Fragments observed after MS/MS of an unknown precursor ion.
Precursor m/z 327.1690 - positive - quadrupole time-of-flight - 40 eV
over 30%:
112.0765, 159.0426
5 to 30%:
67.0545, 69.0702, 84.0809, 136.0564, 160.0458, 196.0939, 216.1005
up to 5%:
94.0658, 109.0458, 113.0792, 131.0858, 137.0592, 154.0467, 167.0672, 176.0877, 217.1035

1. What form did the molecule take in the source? [M+H]+
2. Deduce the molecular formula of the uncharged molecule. C17H21F3N2O
3. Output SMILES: N(Cc1ccccc1C(F)(F)F)(C(=O)C1CCC(N)C1)C1CC1
